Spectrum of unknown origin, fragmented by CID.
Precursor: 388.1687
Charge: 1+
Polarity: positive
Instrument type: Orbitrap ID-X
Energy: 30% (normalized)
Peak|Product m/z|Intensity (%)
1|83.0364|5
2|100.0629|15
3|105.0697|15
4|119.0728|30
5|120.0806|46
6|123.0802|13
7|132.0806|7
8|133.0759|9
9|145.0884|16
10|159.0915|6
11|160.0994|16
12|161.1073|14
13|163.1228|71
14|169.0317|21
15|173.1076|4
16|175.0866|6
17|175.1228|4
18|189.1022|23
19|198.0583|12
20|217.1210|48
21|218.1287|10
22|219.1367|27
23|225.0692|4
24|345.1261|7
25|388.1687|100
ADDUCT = [M+H]+
NEUTRAL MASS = 387.1617
PRECURSOR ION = C20H26N3O3S+
FRAGMENTS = 163.1228 C10H15N2+, 120.0806 C8H10N+, 119.0728 C8H9N+
FORMULA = C20H25N3O3S
RDBE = 10
GROUPS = amide, aniline nitrogen, sulfonamide, benzene ring, piperazine
SMILES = Cc1ccc(C)c(S(=O)(=O)NCC(=O)N2CCN(c3ccccc3)CC2)c1
